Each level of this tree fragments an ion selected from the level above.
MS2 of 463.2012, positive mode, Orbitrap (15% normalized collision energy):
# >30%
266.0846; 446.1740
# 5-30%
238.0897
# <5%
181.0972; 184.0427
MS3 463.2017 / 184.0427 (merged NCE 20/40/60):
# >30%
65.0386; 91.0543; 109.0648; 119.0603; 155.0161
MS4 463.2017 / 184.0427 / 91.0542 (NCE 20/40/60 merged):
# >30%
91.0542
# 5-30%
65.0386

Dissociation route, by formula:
C22H31N4O5S+, minus C14H21N3O3 gives C8H10NO2S+, minus CH3NO2S gives C7H7+
Q: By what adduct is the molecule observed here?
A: [M+NH4]+
Q: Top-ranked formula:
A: C22H27N3O5S
Q: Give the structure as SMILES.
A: S(=O)(=O)(c1ccc(C)cc1)N1CCC(C(=O)Nc2ccc(NC(=O)OCC)cc2)CC1
